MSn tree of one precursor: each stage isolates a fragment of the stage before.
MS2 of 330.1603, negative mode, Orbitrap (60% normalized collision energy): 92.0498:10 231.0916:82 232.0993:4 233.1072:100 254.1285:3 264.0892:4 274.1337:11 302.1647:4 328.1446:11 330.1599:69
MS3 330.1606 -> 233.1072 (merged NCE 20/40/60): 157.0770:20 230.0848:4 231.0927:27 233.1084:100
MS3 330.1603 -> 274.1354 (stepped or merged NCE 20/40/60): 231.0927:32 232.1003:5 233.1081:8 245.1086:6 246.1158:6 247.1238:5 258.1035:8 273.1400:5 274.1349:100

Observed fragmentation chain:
C21H20N3O- -(C5H7NO)-> C16H13N2-
C21H20N3O- -(C3H4O)-> C18H16N3-
- which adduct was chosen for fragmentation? [M-H]-
- Assigned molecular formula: C21H21N3O
- Write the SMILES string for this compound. Cc1ccc2nc(C(=O)N3CCCC3)cc(Nc3ccccc3)c2c1
